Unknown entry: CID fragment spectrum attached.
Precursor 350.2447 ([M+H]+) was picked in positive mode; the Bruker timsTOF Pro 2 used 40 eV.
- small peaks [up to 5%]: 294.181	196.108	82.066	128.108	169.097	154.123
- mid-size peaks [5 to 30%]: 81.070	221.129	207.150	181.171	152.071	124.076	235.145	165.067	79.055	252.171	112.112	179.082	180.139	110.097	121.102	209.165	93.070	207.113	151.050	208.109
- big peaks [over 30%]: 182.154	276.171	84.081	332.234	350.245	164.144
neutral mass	349.2365
neutral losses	H2O (water) to 332.234
formula	C19H31N3O3
smiles	C(C)(CC)c1cc(C(=O)NC2CCN(C3CCCCC3O)CC2)on1
